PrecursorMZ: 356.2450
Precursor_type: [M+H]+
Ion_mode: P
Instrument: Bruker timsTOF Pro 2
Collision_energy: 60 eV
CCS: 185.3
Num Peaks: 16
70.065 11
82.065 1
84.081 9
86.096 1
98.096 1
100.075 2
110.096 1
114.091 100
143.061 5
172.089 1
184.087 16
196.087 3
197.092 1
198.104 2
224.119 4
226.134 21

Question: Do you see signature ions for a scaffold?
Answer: 100.075 = methylene-morpholinium, 84.081 = tetrahydropyridinium (piperidine type)
Question: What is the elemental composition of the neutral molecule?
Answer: C20H29N5O
Question: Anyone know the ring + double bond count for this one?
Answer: 9
Question: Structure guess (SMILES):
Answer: C(CN1CCCC(Nc2ncnc3ccc(C)cc23)C1)N1CCOCC1
Question: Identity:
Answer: 6-methyl-N-{1-[2-(morpholin-4-yl)ethyl]piperidin-3-yl}quinazolin-4-amine
